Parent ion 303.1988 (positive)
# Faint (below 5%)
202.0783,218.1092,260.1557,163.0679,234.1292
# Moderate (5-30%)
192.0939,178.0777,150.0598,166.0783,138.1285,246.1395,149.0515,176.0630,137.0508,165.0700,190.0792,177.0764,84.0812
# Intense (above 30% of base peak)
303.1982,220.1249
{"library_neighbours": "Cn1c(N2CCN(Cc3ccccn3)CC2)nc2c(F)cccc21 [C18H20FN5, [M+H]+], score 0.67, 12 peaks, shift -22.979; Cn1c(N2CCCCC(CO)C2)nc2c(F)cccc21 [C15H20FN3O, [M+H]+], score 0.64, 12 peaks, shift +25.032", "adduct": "[M+H-H2O]+", "candidate_formulas": "C17H25FN4O (+2.7 ppm), C18H34Cl2 (-5.2 ppm), C10H22F2N10 (+7.5 ppm), C12H28N6O2S (+8.3 ppm); 15 CHNOPSFCl formulas within 10 ppm", "formula": "C17H25FN4O", "fragments": "246.1395 C14H17FN3+; 220.1249 C12H15FN3+; 192.0939 C10H11FN3+; 178.0777 C9H9FN3+; 166.0783 C8H9FN3+; 150.0598 C8H7FN2+; 149.0515 C8H6FN2+; 138.1285 C9H16N+", "smiles": "CCC1CN(c2nc3ccc(F)cc3n2C)CCN1CC(C)O", "name": "1-[2-ethyl-4-(6-fluoro-1-methyl-1H-1,3-benzodiazol-2-yl)piperazin-1-yl]propan-2-ol", "instrument": "Bruker timsTOF Pro 2", "collision_energy": "stepped 20/40/60 eV", "ccs": "167.0"}
